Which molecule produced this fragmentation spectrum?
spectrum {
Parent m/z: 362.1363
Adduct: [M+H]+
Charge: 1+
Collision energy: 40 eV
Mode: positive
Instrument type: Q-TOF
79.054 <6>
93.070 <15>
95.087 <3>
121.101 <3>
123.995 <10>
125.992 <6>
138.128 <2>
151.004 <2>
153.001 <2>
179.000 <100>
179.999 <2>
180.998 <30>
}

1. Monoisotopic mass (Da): 361.1306
2. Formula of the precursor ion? C17H21ClN5O2+
3. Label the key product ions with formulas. 123.995 C6H3ClN+; 93.070 C7H9+; 79.054 C6H7+
4. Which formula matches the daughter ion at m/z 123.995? C6H3ClN+
5. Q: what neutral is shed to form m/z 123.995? C11H18N4O2
6. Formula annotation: C17H20ClN5O2
7. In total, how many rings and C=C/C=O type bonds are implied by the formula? 10
8. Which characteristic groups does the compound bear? amide; benzene ring; aryl chloride
9. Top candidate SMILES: C(=O)(NCC1CCC2(CCCC2)O1)c1ccc(-n2cnnn2)cc1Cl
